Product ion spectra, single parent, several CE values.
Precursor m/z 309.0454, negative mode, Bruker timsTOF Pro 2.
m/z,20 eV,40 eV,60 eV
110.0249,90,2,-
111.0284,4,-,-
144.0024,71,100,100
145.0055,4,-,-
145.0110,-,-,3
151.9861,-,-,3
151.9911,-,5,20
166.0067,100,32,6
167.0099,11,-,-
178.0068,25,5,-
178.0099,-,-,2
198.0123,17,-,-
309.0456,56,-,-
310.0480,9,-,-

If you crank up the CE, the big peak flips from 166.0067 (C8H5ClNO-) to 144.0024 (C6H4ClFN-).
1. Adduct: [M-H]-
2. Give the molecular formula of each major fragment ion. 198.0123 C9H6ClFNO-; 178.0068 C9H5ClNO-; 166.0067 C8H5ClNO-; 151.9911 C7H3ClNO-; 144.0024 C6H4ClFN-; 110.0249 C5H4NO2-
3. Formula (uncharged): C14H12ClFN2O3
4. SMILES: O=C(CCNC(=O)c1ccco1)Nc1cccc(Cl)c1F
